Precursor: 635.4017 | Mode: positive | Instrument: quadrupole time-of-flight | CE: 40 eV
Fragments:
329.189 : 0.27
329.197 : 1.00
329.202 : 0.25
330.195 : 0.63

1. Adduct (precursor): [2M+Na]+
2. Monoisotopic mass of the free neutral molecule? 306.2056
3. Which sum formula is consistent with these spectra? C16H26N4O2
